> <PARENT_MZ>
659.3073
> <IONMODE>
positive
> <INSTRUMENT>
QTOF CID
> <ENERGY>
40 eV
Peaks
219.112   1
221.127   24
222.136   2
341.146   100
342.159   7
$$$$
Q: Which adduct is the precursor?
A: [2M+Na]+
Q: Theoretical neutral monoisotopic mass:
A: 318.1580
Q: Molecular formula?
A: C17H22N2O4
Q: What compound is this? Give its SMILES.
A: O=C(c1ccccc1O)N1CCCC(C(=O)N2CCOCC2)C1
